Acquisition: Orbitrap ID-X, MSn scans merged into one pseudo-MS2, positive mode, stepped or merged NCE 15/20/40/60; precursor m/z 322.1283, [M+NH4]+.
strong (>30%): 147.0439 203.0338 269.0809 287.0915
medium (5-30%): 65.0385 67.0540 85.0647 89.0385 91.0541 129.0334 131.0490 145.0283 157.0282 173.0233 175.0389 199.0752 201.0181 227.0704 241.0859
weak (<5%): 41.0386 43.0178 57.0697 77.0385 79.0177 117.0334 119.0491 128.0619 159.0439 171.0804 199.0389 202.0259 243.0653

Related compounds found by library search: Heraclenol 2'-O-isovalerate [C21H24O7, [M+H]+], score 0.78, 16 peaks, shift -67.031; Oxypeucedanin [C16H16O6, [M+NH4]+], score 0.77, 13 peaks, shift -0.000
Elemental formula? C16H16O6
The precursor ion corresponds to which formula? C16H20NO6+
Main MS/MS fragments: 287.0915 C16H15O5+, 269.0809 C16H13O4+, 203.0338 C11H7O4+
Natural-product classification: Shikimates and Phenylpropanoids > Coumarins > Furocoumarins
Which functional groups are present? alcohol, benzene ring, furan
Library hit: Heraclenol
Best-matching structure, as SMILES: CC(C)(O)C(O)COc1c2occc2cc2ccc(=O)oc12
Organism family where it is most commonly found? Rutaceae
